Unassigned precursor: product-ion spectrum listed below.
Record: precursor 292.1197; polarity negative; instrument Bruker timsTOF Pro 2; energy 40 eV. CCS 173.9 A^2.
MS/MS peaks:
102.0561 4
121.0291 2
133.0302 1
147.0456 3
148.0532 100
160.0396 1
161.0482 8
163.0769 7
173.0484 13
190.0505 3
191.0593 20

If [M-H]- is correct, the neutral compound is 292.1197 + 1.0073 = 293.1270 Da.
Only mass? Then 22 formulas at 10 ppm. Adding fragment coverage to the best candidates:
C15H19NO5 +2.2 ppm, 97%
C9H20N5O4P +5.8 ppm, 93%
C13H16FN5O2 -6.2 ppm, 87%
C8H16FN7O4 +7.5 ppm, 98%
C14H20N3O2P -8.0 ppm, 84%
Coverage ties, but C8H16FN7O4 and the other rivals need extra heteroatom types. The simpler C15H19NO5 is right (+2.2 ppm; RDBE 7).
Key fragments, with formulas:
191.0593 C10H9NO3-, loss of C5H9O2
173.0484 C10H7NO2-, loss of C5H11O3
163.0769 C10H11O2-, loss of C5H7NO3
161.0482 C9H7NO2-, loss of C6H11O3
148.0532 C9H8O2-, loss of C6H10NO3
We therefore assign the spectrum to COc1ccc2c(c1)CC(C(=O)NCC(C)C(=O)O)CO2, a compound of formula C15H19NO5.
